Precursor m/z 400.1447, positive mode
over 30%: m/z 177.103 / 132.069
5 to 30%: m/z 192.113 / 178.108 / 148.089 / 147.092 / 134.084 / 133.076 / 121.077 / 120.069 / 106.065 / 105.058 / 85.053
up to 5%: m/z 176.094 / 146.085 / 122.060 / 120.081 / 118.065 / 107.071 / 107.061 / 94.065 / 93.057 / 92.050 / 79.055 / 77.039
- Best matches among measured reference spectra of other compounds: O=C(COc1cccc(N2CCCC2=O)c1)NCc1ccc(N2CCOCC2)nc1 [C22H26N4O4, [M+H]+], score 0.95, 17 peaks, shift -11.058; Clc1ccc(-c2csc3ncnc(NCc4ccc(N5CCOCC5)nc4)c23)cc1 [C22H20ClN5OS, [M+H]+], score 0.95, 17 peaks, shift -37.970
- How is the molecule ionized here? [M+H]+
- Formula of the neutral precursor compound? C19H21N5O3S
- Structure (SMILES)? O=C(CCc1nc(-c2ccsc2)no1)NCc1ccc(N2CCOCC2)nc1
- Name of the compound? N-{[6-(morpholin-4-yl)pyridin-3-yl]methyl}-3-[3-(thiophen-3-yl)-1,2,4-oxadiazol-5-yl]propanamide
- MS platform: Bruker timsTOF Pro 2
- CE: 60 eV
- Collision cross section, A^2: 185.8
